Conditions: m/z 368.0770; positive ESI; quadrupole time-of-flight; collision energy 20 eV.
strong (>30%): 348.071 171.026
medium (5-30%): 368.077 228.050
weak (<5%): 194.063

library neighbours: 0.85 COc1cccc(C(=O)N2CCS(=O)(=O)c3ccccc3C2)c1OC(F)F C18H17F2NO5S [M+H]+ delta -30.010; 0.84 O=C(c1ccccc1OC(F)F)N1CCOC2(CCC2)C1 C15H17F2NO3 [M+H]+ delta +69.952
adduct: [M+H]+
formula: C17H15F2NO4S
name: 4-[2-(difluoromethoxy)benzoyl]-2,3,4,5-tetrahydro-1lambda6,4-benzothiazepine-1,1-dione
smiles: O=C(c1ccccc1OC(F)F)N1CCS(=O)(=O)c2ccccc2C1
